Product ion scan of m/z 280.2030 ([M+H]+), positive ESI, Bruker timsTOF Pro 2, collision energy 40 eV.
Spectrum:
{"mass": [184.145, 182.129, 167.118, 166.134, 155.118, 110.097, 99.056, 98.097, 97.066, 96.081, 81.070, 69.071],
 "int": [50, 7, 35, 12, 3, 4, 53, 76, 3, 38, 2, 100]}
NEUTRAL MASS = 279.1947
FRAGMENTS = 184.145 C9H18N3O+; 99.056 C4H7N2O+; 98.097 C6H12N+; 96.081 C6H10N+; 69.071 C5H9+
FORMULA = C15H25N3O2
RDBE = 5
GROUPS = amide, urea, piperidine
SMILES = CC1(C(=O)N2CCC(CN3CCNC3=O)CC2)CCC1
